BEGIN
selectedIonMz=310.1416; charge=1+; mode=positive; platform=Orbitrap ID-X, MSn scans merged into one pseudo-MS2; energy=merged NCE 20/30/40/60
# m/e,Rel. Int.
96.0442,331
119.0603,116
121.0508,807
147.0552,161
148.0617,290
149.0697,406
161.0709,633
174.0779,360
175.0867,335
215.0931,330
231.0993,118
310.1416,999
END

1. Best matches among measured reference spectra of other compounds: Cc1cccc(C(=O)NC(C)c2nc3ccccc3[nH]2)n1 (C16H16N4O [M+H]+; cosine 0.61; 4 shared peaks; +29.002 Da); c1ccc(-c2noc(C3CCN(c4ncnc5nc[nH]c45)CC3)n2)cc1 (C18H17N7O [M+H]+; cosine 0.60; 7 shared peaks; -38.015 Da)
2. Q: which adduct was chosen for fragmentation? [M+H]+
3. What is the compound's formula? C15H15N7O
4. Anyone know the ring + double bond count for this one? 12
5. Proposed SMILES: CN(C(=O)c1ccccn1)C1CN(c2ccc3nncn3n2)C1
